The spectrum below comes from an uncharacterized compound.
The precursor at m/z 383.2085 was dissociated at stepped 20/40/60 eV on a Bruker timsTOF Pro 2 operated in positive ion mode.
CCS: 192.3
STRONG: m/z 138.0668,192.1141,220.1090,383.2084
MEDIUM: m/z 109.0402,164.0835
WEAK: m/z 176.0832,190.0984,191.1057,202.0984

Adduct [M+H]+ -> M = 383.2085 - 1.0073 = 382.2012 Da
The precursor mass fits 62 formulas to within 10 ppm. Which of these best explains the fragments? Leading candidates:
C14H26N10OS +0.1 ppm, 100%
C18H27FN4O4 -1.1 ppm, 100%
C21H26N4O3 +1.9 ppm, 100%
C19H31N2O4P -2.4 ppm, 100%
Tied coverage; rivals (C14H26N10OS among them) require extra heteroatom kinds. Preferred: C21H26N4O3, +1.9 ppm, RDBE 11.
Consistent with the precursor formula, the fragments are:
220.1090 C11H14N3O2+, loss of C10H13NO
192.1141 C10H14N3O+, loss of C11H13NO2
190.0984 C10H12N3O+, loss of C11H15NO2
176.0832 C9H10N3O+, loss of C12H17NO2
164.0835 C8H10N3O+, loss of C13H17NO2
138.0668 C6H8N3O+, loss of C15H19NO2
109.0402 C5H5N2O+, loss of C16H22N2O2
Output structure c1ccc2c(c1)N(C(=O)C1CCN(c3nccc(OC)n3)CC1)CC(CC)O2, formula C21H26N4O3.
